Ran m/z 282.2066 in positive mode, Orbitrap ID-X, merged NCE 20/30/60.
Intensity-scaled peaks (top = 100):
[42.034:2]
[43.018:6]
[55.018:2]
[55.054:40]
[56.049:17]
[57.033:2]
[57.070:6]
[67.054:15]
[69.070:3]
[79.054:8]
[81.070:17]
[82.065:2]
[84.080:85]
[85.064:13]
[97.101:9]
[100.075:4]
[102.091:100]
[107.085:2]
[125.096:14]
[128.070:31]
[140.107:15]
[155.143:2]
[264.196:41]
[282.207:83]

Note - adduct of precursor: [M+H]+. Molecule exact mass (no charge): 281.1991. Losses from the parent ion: H2O (water) to 264.196. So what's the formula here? C16H27NO3. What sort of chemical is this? Pyrrolidines / N-acylpyrrolidines. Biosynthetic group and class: Alkaloids; Ornithine alkaloids; Pyrrolidine alkaloids. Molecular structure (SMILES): CC=CCCCCC(=O)C(C)C(=O)N1CCCC1CO. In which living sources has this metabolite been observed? Penicillium citrinum.
